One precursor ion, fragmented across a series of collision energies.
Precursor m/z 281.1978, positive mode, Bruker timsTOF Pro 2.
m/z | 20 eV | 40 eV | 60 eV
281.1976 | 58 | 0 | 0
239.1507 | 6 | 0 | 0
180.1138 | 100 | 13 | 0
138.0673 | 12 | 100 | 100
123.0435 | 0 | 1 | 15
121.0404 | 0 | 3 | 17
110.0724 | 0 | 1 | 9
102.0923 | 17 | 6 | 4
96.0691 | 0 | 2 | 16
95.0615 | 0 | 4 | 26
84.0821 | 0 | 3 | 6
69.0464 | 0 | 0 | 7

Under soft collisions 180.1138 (C9H14N3O+) leads; under hard collisions 138.0673 (C6H8N3O+) leads.
Ion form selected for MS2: [M+H]+. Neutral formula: C14H24N4O2. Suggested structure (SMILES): Cc1nn(C(C)C)c(C)c1NC(=O)N1CCCC1CO. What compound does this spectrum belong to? (2S)-N-[3,5-dimethyl-1-(propan-2-yl)-1H-pyrazol-4-yl]-2-(hydroxymethyl)pyrrolidine-1-carboxamide.
